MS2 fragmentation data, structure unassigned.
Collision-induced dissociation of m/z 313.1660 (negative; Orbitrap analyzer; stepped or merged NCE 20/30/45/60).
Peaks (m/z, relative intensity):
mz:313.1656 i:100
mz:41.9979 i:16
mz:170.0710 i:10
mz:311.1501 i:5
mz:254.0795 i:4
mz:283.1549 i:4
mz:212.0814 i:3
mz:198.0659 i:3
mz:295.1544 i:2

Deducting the [M-H]- adduct from the precursor gives 313.1660 + 1.0073 = 314.1733 Da.
16 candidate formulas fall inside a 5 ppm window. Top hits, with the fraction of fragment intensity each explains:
C9H26N6O4S -1.1 ppm, 100%
C17H22N4O2 -3.2 ppm, 100%
C8H24FN8O2P -3.5 ppm, 91%
Candidate C17H22N4O2 preferred (-3.2 ppm, RDBE 9); candidates such as C9H26N6O4S achieve the same coverage only with more heteroatom kinds.
Working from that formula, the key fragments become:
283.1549 C16H19N4O-, loss of formaldehyde (CH2O)
170.0710 C10H8N3-, loss of C7H13NO2
41.9979 CNO-, loss of C16H21N3O; cyanate
Assign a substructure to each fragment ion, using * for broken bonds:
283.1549 *C(NC(=O)c1cccc(Nc2ncccn2)c1)C(C)CC
170.0710 *c1cccc(Nc2ncccn2)c1
Taken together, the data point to CCC(C)C(CO)NC(=O)c1cccc(Nc2ncccn2)c1 (C17H22N4O2).
Alternative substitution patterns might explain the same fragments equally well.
